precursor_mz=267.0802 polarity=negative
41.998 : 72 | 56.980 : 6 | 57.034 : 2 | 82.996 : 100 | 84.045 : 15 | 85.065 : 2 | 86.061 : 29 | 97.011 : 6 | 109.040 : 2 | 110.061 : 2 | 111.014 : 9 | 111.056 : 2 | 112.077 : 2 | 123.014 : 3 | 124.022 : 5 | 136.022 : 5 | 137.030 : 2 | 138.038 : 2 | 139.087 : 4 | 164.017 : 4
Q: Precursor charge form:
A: [M-H]-
Q: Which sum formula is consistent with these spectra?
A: C12H16N2O3S
Q: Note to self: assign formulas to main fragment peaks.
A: 136.022 C7H6NS-, 124.022 C6H6NS-, 111.014 C5H5NS-, 97.011 C5H5S-, 86.061 C4H8NO-, 84.045 C4H6NO-, 82.996 C4H3S-, 41.998 CNO-
Q: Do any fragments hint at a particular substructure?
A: 41.998 = cyanate
Q: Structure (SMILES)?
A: CC1(C)C(=O)NCCN1Cc1ccsc1C(=O)O
Q: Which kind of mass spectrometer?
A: Orbitrap ID-X
Q: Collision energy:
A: 60% (normalized)
